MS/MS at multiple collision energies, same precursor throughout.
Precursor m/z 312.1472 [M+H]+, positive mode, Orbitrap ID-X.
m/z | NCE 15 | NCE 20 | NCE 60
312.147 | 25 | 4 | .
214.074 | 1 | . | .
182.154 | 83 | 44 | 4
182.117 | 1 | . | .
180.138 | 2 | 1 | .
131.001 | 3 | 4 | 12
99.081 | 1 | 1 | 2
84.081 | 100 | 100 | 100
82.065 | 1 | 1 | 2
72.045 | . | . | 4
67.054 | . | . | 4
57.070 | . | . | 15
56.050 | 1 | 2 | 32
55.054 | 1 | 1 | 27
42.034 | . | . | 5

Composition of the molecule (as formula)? C15H22ClN3O2. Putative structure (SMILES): CC(C)(C)CC(=O)N1CCC(Oc2ncc(Cl)cn2)CC1.
